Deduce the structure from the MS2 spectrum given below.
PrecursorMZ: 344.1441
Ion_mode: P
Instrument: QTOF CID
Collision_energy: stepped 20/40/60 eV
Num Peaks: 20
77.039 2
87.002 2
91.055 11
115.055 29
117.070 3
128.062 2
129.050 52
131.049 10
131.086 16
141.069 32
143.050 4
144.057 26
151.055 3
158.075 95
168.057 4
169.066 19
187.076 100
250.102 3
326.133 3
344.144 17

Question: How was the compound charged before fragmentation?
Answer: [M+H]+
Question: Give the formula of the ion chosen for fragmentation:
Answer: C18H22N3O2S+
Question: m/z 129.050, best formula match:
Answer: C5H9N2S+
Question: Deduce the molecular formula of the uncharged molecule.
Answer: C18H21N3O2S
Question: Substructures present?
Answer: amide; benzene ring
Question: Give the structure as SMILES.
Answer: CC(C)c1nnc(CNC(=O)C2CC23CCOc2ccccc23)s1
